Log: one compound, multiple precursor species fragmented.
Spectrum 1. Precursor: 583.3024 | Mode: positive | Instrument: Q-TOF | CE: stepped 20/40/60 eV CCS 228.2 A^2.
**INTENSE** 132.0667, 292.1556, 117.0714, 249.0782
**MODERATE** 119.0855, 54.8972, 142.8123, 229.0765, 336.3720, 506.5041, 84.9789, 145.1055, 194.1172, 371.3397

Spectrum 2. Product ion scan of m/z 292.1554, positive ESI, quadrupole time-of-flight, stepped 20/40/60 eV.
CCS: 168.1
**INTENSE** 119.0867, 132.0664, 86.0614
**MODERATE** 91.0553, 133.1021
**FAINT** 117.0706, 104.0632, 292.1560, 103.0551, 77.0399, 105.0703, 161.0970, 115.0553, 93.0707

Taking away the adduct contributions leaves 291.1476 from 583.3024 as [2M+H]+; 291.1481 from 292.1554 as [M+H]+.
{"formula": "C16H21NO4", "fragments": "from the [2M+H]+ precursor, 292.1556 C16H22NO4+, 132.0667 C5H10NO3+, 119.0855 C9H11+, 117.0714 C9H9+", "smiles": "C1OCCN(C(=O)CCc2ccc(C)cc2C)C1C(=O)O"}
